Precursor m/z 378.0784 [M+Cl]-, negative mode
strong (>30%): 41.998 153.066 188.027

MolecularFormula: C18H18ClN3O2. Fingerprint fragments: 41.998 = cyanate. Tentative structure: O=C(CNC(=O)c1cncc(-c2ccc(Cl)cc2)c1)NCC1CC1. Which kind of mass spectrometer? Orbitrap ID-X. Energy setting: NCE 60.
